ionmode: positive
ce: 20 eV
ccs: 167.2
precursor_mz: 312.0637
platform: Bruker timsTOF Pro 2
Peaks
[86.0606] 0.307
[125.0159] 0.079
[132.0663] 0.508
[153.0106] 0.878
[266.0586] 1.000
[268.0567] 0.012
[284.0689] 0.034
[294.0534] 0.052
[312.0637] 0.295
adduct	[M+H]+
candidate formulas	C9H11F2N3O7 (-0.3 ppm), C7H13F4N3O4S (+0.4 ppm), C14H14ClNO5 (+1.2 ppm), C9H17ClF3NO3S (-1.8 ppm); 69 CHNOPSFCl formulas within 10 ppm
formula	C14H14ClNO5
fragments	266.0586 C13H13ClNO3+; 153.0106 C8H6ClO+; 132.0663 C5H10NO3+
neutral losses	CH2O2 (formic acid (or H2O + CO)) to 266.0586
diagnostic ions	125.0159 = chlorobenzyl
rdbe	8
groups	carboxylic acid, amide, benzene ring, morpholine, aryl chloride
name	4-(5-chloro-2,3-dihydro-1-benzofuran-2-carbonyl)morpholine-3-carboxylic acid
smiles	O=C(O)C1COCCN1C(=O)C1Cc2cc(Cl)ccc2O1
